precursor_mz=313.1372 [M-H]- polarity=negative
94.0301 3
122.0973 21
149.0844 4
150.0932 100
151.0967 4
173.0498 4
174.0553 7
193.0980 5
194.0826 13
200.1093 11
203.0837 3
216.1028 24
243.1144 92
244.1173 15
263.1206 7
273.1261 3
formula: C15H20F2N2O3
smiles: CC(C)Cc1cc(C(=O)N2CC(F)(F)CC2CO)cc(O)n1
name: 4-[4,4-difluoro-2-(hydroxymethyl)pyrrolidine-1-carbonyl]-6-(2-methylpropyl)pyridin-2-ol
instrument: Bruker timsTOF Pro 2
collision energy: 40 eV
ccs: 177.1
